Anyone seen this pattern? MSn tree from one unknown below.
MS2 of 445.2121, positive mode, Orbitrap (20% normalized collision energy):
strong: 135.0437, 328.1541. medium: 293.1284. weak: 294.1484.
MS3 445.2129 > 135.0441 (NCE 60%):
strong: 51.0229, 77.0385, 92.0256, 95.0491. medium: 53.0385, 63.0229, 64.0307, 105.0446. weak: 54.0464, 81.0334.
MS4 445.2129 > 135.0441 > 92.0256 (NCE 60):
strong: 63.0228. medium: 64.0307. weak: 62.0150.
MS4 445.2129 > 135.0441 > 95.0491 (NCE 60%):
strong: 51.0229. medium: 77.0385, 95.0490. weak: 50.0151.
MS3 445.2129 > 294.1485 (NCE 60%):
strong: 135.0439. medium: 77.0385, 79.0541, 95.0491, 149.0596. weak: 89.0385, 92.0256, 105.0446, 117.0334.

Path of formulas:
C27H29N2O4+ -(C19H22N2O2)-> C8H7O2+ -(C2H3O)-> C6H4O+
C27H29N2O4+ -(C19H22N2O2)-> C8H7O2+ -(C2O)-> C6H7O+
C27H29N2O4+ -(C8H9NO2)-> C19H20NO2+
{"adduct": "[M+H]+", "formula": "C27H28N2O4", "smiles": "CCOc1ccc(C(CNC(=O)c2ccccc2OC)c2c[nH]c3ccccc23)cc1OC"}
